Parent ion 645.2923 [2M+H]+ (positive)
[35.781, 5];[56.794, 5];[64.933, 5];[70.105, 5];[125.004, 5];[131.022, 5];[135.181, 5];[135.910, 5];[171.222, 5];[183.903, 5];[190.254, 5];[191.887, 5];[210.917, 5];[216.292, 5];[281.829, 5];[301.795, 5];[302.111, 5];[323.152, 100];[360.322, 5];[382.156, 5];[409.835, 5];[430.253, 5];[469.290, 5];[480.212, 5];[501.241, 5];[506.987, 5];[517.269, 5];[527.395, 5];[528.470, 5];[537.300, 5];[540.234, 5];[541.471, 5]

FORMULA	C18H18N4O2
PRECURSOR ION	C36H37N8O4+
FRAGMENTS	323.152 C18H19N4O2+
RDBE	12
SMILES	CCOc1cccc(C(=O)Nc2cccc(-c3ncn(C)n3)c2)c1
INSTRUMENT	Bruker timsTOF Pro 2
COLLISION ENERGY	20 eV
CCS	251.8
